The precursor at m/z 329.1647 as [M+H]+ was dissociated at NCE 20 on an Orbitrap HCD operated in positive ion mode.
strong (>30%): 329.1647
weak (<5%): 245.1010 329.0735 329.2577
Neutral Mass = 328.1576
Formula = C22H20N2O
Rdbe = 14
